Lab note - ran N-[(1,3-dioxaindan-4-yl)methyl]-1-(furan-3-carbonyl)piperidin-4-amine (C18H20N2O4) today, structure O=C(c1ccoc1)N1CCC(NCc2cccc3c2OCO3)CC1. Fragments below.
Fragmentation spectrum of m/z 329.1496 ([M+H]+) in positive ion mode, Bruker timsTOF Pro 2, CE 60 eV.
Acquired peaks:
171.0450: 2 (C11H7O2+); 135.0446: 95 (C8H7O2+); 115.0543: 2 (C9H7+); 105.0337: 35 (C7H5O+); 95.0127: 20 (C5H3O2+); 79.0543: 33 (C6H7+); 77.0387: 100 (C6H5+)
